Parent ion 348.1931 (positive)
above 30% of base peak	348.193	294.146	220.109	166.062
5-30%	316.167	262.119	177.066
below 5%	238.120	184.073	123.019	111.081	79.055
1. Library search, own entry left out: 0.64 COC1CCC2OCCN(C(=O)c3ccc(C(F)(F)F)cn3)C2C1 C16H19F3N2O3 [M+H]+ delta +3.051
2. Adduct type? [M+H]+
3. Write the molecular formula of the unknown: C18H25N3O4
4. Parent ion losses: CH4O (methanol) to 316.167
5. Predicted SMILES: COC1CCC2OCCN(C(=O)c3cnc(OCC4CC4)cn3)C2C1
6. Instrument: Bruker timsTOF Pro 2
7. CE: 20 eV
8. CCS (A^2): 186.4
